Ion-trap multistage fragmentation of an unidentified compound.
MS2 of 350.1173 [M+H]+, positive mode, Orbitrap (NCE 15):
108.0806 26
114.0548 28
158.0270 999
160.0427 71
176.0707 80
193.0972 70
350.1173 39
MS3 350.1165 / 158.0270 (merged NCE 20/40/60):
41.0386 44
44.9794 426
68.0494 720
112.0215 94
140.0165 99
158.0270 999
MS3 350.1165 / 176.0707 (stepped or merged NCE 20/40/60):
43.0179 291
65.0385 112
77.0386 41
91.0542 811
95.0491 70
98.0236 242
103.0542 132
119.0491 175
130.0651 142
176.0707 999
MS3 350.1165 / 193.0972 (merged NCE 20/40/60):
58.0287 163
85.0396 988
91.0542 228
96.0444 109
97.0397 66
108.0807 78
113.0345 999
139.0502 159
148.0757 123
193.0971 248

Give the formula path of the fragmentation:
C16H20N3O4S+, minus C10H12N2O2 gives C6H8NO2S+
C16H20N3O4S+, minus C6H10N2O2S gives C10H10NO2+
C16H20N3O4S+, minus C6H7NO2S gives C10H13N2O2+
Q: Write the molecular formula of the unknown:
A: C16H19N3O4S
Q: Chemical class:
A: Carboxylic acids and derivatives / Amino acids, peptides, and analogues
Q: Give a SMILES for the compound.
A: CC1=C(C(=O)O)N2C(=O)C(NC(=O)C(N)C3=CCC=CC3)C2SC1
Q: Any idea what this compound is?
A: cephradine
